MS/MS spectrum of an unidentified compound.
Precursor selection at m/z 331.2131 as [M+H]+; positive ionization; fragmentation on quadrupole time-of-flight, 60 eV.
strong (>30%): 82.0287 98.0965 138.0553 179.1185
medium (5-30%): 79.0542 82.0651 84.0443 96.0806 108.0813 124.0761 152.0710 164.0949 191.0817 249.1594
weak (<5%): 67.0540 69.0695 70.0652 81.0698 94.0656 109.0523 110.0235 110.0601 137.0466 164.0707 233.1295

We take [M+H]+, so the intact neutral weighs 331.2131 - 1.0073 = 330.2058 Da.
Within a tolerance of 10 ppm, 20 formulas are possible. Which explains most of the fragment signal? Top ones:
C18H26N4O2 +0.7 ppm, 100%
C15H27FN4O3 -2.7 ppm, 93%
C16H31N2O3P -4.3 ppm, 94%
Going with C18H26N4O2 here - most fragments fit it, +0.7 ppm off, RDBE 8.
Fragments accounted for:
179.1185 C10H15N2O+, loss of C8H12N2O
152.0710 C8H10NO2+, loss of C10H17N3
138.0553 C7H8NO2+, loss of C11H19N3
98.0965 C6H12N+, loss of C12H15N3O2
82.0287 C4H4NO+, loss of C14H23N3O
Cleaved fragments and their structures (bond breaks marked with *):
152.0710 *C(=O)c1c(C)noc1C(C)C
98.0965 *CC1CCCCN1*
82.0287 *c1onc(C)c1*
Formula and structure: C18H26N4O2; Cc1cnn(CC2CCCCN2C(=O)c2c(C)noc2C(C)C)c1
